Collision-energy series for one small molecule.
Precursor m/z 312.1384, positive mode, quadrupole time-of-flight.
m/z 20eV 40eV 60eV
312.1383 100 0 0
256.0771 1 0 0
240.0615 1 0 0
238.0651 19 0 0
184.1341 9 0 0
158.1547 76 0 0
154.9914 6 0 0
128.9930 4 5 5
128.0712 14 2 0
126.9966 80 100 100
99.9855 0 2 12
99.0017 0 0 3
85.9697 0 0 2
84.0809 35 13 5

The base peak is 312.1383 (C14H22N3O3S+) when the collision energy is low and 126.9966 (C4H3N2OS+) when it is high.
ADDUCT	[M+H]+
FORMULA	C14H21N3O3S
SMILES	CC(C)COC1CCN(C(=O)C(=O)Nc2nccs2)CC1
